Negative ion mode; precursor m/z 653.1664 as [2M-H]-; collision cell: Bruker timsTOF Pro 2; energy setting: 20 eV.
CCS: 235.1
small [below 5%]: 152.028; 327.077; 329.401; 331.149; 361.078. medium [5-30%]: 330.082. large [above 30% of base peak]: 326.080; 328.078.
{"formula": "C15H18ClNO5", "fragments": "326.080 C15H17ClNO5-", "groups": "carboxylic acid; amide; benzene ring; morpholine; aryl chloride", "smiles": "CCC(Oc1ccccc1Cl)C(=O)N1CCOC(C(=O)O)C1", "name": "4-[2-(2-chlorophenoxy)butanoyl]morpholine-2-carboxylic acid"}
